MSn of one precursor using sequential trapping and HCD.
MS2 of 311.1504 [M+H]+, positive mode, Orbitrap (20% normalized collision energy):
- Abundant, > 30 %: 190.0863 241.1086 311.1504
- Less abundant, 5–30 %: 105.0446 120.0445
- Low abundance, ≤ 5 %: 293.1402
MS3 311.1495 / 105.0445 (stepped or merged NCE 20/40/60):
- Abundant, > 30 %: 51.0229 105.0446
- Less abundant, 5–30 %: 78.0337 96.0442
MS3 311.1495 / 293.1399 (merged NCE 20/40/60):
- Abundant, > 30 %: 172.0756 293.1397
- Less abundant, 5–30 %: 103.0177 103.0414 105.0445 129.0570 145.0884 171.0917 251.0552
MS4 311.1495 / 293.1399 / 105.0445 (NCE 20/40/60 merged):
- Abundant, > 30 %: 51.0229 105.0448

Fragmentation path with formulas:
C17H19N4O2+, minus C11H14N2O2 gives C6H5N2+
C17H19N4O2+, minus H2O gives C17H17N4O+, minus C11H12N2O gives C6H5N2+
Question: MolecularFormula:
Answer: C17H18N4O2
Question: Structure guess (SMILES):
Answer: CCCC(=O)Nc1ccc(C(=O)NN=Cc2cccnc2)cc1
